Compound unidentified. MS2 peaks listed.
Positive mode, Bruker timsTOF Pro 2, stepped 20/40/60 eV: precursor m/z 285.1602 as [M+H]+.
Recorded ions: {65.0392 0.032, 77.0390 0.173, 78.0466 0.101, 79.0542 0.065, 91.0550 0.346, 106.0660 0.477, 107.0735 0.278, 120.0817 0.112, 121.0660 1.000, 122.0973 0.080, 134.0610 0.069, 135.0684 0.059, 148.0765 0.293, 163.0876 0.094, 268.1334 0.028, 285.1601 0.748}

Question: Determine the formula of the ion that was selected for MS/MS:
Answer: C17H21N2O2+
Question: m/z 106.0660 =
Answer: C7H8N+
Question: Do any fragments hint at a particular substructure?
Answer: 91.0550 = benzyl/tropylium, 77.0390 = phenyl
Question: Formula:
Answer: C17H20N2O2
Question: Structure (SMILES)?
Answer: C(=O)(NCc1cccc(OC)c1)c1cccc(N(C)C)c1
